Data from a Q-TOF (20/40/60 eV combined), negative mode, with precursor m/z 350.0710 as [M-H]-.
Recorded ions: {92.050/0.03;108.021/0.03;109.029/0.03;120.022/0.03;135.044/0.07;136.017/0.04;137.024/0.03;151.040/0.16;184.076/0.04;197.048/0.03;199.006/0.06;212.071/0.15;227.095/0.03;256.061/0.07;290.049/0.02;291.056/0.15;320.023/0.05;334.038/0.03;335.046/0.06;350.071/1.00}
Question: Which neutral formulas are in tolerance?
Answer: C16H17NO6S (+1.8 ppm), C9H20ClF2N5OS2 (+4.8 ppm), C13H13N5O7 (-9.2 ppm); 105 CHNOPSFCl formulas within 10 ppm
Question: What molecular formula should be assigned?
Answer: C16H17NO6S
Question: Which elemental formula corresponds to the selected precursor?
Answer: C16H16NO6S-
Question: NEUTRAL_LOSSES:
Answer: CH3 (a methyl radical) to 335.046
Question: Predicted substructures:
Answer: carboxylic acid; methoxy; aniline nitrogen; sulfonamide; benzene ring
Question: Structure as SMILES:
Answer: COc1cc(C)c(S(=O)(=O)Nc2ccc(C(=O)O)cc2)cc1OC
